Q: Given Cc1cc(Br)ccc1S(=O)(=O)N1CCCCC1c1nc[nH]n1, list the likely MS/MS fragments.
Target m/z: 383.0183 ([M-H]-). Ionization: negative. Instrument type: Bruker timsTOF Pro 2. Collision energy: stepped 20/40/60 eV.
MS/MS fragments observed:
78.9193;31 "Br-" / 81.0337;2 / 247.9386;100 "C7H7BrNO2S-" / 319.0558;7 / 383.0191;54 "C14H16BrN4O2S-"
